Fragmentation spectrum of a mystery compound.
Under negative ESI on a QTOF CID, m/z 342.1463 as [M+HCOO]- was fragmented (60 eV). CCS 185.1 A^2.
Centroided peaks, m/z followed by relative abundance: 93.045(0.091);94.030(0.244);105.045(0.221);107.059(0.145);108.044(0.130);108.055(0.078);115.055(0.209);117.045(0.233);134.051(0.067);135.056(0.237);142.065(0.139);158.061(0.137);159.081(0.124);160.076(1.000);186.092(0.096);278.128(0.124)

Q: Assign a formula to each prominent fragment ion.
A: 160.076 C10H10NO-, 135.056 C7H7N2O-, 94.030 C5H4NO-
Q: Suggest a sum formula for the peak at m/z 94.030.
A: C5H4NO-
Q: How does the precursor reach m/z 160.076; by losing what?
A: C8H10N2O3
Q: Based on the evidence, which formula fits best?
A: C17H19N3O2
Q: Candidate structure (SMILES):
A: O=C(NC1CC(O)C1n1cccn1)C1Cc2ccccc2C1
